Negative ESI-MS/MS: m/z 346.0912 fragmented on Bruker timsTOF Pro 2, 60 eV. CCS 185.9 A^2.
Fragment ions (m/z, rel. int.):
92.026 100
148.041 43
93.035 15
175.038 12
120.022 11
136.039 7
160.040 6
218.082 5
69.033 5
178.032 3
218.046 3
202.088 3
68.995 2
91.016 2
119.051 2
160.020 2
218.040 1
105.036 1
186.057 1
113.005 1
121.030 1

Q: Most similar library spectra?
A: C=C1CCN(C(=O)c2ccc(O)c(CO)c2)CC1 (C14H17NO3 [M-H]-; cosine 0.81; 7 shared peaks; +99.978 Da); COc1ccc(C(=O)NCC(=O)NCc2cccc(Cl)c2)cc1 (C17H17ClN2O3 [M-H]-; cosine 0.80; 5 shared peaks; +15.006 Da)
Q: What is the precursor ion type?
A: [M-H]-
Q: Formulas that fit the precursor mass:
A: C11H22ClNO9 (+0.5 ppm), C15H16F3NO5 (+1.2 ppm), C12H26ClNO4S2 (-2.0 ppm), C9H19ClFN5O6 (-6.7 ppm); 86 CHNOPSFCl formulas within 10 ppm
Q: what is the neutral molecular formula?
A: C15H16F3NO5
Q: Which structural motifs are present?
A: carboxylic acid, amide, alcohol, benzene ring, piperidine, trifluoromethyl
Q: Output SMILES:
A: O=C(c1ccc(OCC(F)(F)F)cc1)N1CCC(O)(C(=O)O)CC1
